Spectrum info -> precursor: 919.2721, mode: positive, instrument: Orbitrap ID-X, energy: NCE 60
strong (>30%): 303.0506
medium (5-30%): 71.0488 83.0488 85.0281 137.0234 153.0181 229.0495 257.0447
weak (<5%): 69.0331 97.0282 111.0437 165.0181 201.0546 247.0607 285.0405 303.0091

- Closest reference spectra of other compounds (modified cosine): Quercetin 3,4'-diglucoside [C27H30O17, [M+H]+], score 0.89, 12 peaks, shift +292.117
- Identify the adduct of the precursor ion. [M+H]+
- Deduce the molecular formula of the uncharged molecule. C39H50O25
- Informative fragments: 153.0181 = flavonoid A-ring RDA ion (1,3A+)
- Class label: Phenylpropanoids and polyketides > Flavonoids > Flavonoid glycosides
- Metabolite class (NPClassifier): Shikimates and Phenylpropanoids > Flavonoids > Flavonols
- Assigned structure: CC1OC(OCC2OC(Oc3c(-c4ccc(O)c(O)c4)oc4cc(O)cc(O)c4c3=O)C(OC3OC(C)C(O)C(OC4OC(CO)C(O)C(O)C4O)C3O)C(O)C2O)C(O)C(O)C1O
- Has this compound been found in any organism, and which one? Monteverdia aquifolia
